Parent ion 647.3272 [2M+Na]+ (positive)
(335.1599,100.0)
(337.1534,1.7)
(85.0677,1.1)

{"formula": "C16H20N6O", "smiles": "CC(C)CC(O)CNc1ccc2nnc(-c3ccncc3)n2n1", "instrument": "Bruker timsTOF Pro 2", "collision_energy": "20/40/60 eV combined", "ccs": "265.8"}
